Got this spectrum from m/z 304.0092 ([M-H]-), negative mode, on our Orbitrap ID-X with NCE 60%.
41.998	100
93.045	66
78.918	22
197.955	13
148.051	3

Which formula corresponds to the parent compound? C13H12BrN3O. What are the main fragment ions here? 41.998 CNO-. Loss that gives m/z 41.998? C12H11BrN2. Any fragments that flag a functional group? 41.998 = cyanate. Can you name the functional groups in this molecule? amide, benzene ring, imidazole, aryl bromide. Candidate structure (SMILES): c1nc2c([nH]1)CN(C(=O)c1ccc(Br)cc1)CC2.
